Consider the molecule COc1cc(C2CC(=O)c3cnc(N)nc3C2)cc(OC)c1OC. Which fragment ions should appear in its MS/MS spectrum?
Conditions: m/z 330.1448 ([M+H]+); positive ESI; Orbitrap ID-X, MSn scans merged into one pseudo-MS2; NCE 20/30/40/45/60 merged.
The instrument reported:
above 30% of base peak: 134.0712 [C7H8N3+], 136.0504 [C6H6N3O+], 162.0662 [C8H8N3O+], 330.1447 [C17H20N3O4+]. 5-30%: 65.0385, 81.0446, 108.0555 [C5H6N3+], 135.0552 [C7H7N2O+].
